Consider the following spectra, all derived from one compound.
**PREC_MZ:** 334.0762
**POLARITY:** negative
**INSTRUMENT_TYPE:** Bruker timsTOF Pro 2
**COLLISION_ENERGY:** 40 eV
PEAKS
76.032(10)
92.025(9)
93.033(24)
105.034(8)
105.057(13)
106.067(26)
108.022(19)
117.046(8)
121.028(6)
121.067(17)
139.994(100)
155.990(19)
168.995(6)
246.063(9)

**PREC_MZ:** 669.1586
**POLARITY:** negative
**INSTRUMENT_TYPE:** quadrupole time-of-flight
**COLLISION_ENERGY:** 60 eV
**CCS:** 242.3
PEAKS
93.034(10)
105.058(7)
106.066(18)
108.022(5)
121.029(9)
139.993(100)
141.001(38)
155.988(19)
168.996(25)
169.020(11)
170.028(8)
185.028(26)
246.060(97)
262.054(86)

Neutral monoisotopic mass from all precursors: 335.0835 from 334.0762 as [M-H]-, 335.0829 from 669.1586 as [2M-H]-.
What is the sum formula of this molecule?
C16H17NO5S
Top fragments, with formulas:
from the [2M-H]- precursor, 262.054 C13H12NO3S-; 246.060 C13H12NO2S-; 185.028 C8H9O3S-; 141.001 C6H5O2S-; 139.993 C6H4O2S-
Output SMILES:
CCOc1ccc(S(=O)(=O)Nc2ccc(C)cc2)cc1C(=O)O
